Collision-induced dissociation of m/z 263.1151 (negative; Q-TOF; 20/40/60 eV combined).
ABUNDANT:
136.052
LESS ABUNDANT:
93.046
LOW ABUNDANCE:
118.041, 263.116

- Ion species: [M-H]-
- Proposed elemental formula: C12H16N4O3
- Write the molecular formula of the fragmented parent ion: C12H15N4O3-
- Report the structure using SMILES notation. CC1(NC(=O)Nc2ccc(C(N)=O)nc2)CCOC1
- Identified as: 5-{[(3-methyloxolan-3-yl)carbamoyl]amino}pyridine-2-carboxamide
